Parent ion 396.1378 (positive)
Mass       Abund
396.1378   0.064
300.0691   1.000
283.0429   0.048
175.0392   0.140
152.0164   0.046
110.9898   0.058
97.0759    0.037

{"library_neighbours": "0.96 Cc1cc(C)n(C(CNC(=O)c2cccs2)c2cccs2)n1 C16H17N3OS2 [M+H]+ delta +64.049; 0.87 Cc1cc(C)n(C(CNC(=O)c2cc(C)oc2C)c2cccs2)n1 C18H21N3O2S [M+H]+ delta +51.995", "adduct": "[M+H]+", "neutral_mass": "395.1304", "candidate_formulas": "C21H21N3O3S (+0.4 ppm), C16H24F2NO6P (-1.0 ppm), C15H23ClF5NO3 (+4.7 ppm); 71 CHNOPSFCl formulas within 5 ppm", "formula": "C21H21N3O3S", "precursor_ion": "C21H22N3O3S+", "fragments": "300.0691 C16H14NO3S+; 283.0429 C16H11O3S+; 175.0392 C10H7O3+", "smiles": "COc1cccc2cc(C(=O)NCC(c3ccsc3)n3nc(C)cc3C)oc12", "instrument": "Orbitrap ID-X", "collision_energy": "NCE 20%"}
